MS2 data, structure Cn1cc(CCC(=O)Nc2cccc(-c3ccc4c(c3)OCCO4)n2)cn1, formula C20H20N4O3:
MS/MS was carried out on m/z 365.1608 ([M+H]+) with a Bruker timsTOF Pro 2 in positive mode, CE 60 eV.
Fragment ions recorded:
95.0611:234 128.0502:88 140.0500:189 145.0765:266 156.0449:140 157.0712:108 173.0714:999 185.0705:43 201.0663:96 212.0711:155 229.0979:304
CCS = 190.3
